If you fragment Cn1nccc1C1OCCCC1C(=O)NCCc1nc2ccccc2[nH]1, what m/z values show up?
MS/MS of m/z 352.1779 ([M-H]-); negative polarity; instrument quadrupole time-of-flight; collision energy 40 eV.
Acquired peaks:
small peaks (<5%): 135.0939 [C8H11N2-]
mid-size peaks (5-30%): 143.0605 [C9H7N2-]
big peaks (>30%): 131.0615 [C8H7N2-] / 160.0885 [C9H10N3-]
